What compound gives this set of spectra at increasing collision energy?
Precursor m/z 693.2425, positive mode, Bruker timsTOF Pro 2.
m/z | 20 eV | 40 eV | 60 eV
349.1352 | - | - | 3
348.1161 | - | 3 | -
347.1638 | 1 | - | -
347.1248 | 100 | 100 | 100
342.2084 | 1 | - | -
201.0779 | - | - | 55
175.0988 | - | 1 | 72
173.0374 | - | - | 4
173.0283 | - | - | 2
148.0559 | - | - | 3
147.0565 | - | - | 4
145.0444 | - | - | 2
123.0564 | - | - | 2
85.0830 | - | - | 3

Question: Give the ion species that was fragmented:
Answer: [2M+H]+
Question: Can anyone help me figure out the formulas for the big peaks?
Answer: 347.1248 C18H15N6O2+; 201.0779 C10H9N4O+; 175.0988 C9H11N4+
Question: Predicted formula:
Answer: C18H14N6O2
Question: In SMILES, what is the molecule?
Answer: Cn1cnnc1-c1cccc(NC(=O)c2n[nH]c(=O)c3ccccc23)c1
